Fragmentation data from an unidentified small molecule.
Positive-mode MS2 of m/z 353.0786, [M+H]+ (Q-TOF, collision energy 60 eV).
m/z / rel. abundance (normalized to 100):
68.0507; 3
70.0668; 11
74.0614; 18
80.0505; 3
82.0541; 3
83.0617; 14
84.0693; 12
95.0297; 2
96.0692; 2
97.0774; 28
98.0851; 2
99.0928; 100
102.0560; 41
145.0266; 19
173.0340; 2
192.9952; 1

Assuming [M+H]+, what neutral mass results? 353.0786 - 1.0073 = 352.0713 Da.
Accurate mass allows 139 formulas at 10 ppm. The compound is C13H15F3N2O4S (+2.4 ppm, 6 rings plus double bonds).
Annotated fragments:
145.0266 C7H4F3+, loss of C6H12N2O4S
102.0560 C4H8NO2+, loss of C9H8F3NO2S
99.0928 C5H11N2+, loss of C8H5F3O4S
97.0774 C5H9N2+, loss of C8H7F3O4S
84.0693 C4H8N2+, loss of C9H8F3O4S
83.0617 C4H7N2+, loss of C9H9F3O4S
82.0541 C4H6N2+, loss of C9H10F3O4S
74.0614 C3H8NO+, loss of C10H8F3NO3S
70.0668 C4H8N+, loss of C9H8F3NO4S
Which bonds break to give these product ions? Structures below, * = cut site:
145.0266 *c1ccc(C(F)(F)F)cc1
99.0928 *CN1CCN(*)CC1
97.0774 *CN1CCN(*)CC1
84.0693 *N1CCN(*)CC1
Assigned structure O=C(O)CN1CCN(S(=O)(=O)c2ccc(C(F)(F)F)cc2)CC1; molecular formula C13H15F3N2O4S.
